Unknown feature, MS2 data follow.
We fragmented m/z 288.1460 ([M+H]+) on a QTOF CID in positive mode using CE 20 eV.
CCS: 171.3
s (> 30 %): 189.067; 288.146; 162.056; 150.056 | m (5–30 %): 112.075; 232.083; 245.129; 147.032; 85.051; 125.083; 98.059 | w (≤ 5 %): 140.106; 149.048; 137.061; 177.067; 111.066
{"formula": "C14H17N5O2", "smiles": "CCCCn1nnnc1COc1ccc(C#N)cc1OC", "name": "4-[(1-butyl-1H-1,2,3,4-tetrazol-5-yl)methoxy]-3-methoxybenzonitrile"}
